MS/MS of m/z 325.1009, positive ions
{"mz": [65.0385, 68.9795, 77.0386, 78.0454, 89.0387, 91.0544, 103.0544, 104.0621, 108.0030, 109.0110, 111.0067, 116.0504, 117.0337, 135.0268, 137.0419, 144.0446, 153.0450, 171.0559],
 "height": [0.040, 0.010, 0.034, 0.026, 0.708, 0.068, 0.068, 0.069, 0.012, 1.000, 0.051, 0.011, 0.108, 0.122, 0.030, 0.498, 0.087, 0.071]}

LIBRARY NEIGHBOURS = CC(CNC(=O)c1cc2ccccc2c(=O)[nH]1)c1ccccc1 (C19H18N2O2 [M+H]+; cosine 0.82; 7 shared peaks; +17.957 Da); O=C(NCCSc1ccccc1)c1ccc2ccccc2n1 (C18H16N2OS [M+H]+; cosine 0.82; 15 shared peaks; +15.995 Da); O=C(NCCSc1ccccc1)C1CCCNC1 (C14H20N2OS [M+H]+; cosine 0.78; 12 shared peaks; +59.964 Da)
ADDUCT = [M+H]+
FORMULA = C18H16N2O2S
PRECURSOR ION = C18H17N2O2S+
FRAGMENTS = 144.0446 C9H6NO+; 135.0268 C8H7S+; 109.0110 C6H5S+
DIAGNOSTIC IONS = 77.0386 = phenyl
NAME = 1-oxo-N-[2-(phenylsulfanyl)ethyl]-1,2-dihydroisoquinoline-3-carboxamide
SMILES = O=C(NCCSc1ccccc1)c1cc2ccccc2c(=O)[nH]1
INSTRUMENT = Bruker timsTOF Pro 2
COLLISION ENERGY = 60 eV
CCS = 174.5
